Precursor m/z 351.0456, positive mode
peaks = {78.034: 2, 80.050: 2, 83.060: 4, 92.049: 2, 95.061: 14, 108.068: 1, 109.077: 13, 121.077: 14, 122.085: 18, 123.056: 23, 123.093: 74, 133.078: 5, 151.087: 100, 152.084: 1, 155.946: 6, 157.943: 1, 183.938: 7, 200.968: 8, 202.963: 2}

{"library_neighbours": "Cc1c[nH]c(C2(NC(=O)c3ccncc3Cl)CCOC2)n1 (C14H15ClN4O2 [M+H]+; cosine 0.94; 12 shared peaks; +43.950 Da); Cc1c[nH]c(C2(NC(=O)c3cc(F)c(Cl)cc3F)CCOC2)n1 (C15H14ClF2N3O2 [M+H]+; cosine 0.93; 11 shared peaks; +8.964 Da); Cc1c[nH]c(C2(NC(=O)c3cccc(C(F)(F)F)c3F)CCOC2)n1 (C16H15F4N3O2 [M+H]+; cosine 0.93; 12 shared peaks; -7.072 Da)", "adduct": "[M+H]+", "neutral_mass": "350.0378", "formula": "C14H15BrN4O2", "rdbe": "9", "smiles": "Cc1c[nH]c(C2(NC(=O)c3ccncc3Br)CCOC2)n1", "instrument": "Bruker timsTOF Pro 2", "collision_energy": "40 eV", "ccs": "169.9"}
